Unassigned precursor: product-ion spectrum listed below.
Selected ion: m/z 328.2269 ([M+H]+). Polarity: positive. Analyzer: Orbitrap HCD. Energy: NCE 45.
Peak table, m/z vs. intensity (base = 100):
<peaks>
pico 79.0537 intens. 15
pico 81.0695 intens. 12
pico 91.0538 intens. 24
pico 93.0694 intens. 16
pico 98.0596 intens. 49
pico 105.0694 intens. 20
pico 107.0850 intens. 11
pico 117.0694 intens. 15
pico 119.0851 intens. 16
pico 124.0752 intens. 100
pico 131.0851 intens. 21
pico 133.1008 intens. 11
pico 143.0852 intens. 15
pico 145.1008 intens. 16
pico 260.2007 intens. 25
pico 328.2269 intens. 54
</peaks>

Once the [M+H]+ adduct is accounted for, M = 328.2269 - 1.0073 = 327.2196 Da.
Only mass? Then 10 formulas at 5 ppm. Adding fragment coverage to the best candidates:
C21H29NO2 -0.6 ppm, 100%
C14H29N7S -2.7 ppm, 48%
C14H26FN7O +4.1 ppm, 96%
C18H30FNO3 -4.1 ppm, 75%
On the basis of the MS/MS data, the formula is C21H29NO2 (-0.6 ppm; 8 rings and double bonds).
Identify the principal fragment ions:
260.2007 C17H26NO+, loss of C4H4O
145.1008 C11H13+, loss of C10H17NO2
131.0851 C10H11+, loss of C11H19NO2
124.0752 C7H10NO+, loss of C14H20O
119.0851 C9H11+, loss of C12H19NO2
105.0694 C8H9+, loss of C13H21NO2
98.0596 C5H8NO+, loss of C16H22O
93.0694 C7H9+, loss of C14H21NO2
91.0538 C7H7+, loss of C14H23NO2
Product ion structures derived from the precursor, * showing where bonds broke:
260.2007 *CC1C2CCC3=CC(=NO)CCC3C2CCC1(*)CC
124.0752 *CC1=CC(=NO)CCC1*
State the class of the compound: Steroids and steroid derivatives / Estrane steroids
Here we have Norelgestromin, C21H29NO2, whose SMILES is C#CC1(O)CCC2C3CCC4=CC(=NO)CCC4C3CCC21CC.
